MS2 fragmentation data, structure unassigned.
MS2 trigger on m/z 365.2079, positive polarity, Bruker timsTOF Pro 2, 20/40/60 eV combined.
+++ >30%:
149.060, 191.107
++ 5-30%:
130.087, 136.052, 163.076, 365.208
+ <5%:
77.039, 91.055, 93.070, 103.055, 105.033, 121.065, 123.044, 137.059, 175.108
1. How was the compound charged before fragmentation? [M+H]+
2. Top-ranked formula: C19H28N2O5
3. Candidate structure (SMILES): CC(C)C(NC(=O)CN1CC(O)CC1CO)c1ccc2c(c1)OCCO2
